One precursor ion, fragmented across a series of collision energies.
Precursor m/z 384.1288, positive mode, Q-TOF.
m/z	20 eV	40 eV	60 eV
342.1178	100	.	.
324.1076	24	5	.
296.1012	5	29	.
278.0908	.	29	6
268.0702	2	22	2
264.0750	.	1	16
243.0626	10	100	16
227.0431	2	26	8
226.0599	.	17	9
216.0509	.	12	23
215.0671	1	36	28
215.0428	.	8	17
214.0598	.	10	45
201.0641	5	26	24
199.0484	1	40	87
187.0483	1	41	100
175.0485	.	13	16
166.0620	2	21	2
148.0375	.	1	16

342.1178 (C14H15F3N5O2+) dominates at low energy and 187.0483 (C8H6F3N2+) at high energy.
Q: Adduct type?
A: [M+H]+
Q: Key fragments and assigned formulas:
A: 342.1178 C14H15F3N5O2+; 324.1076 C14H13F3N5O+; 227.0431 C10H6F3N2O+; 215.0428 C9H6F3N2O+; 201.0641 C9H8F3N2+; 199.0484 C9H6F3N2+; 187.0483 C8H6F3N2+; 175.0485 C7H6F3N2+
Q: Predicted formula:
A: C16H16F3N5O3
Q: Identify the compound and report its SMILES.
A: CC(=O)Nc1ccc(C(F)(F)F)cc1NC(=O)c1cn(C2CCOC2)nn1
